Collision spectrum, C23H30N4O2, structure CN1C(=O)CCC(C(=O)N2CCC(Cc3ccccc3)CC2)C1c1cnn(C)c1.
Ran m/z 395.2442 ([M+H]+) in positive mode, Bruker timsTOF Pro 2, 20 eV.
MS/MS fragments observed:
395.2450 17
364.2027 7
220.1089 100
178.0982 3
176.1439 5
CCS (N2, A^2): 204.2
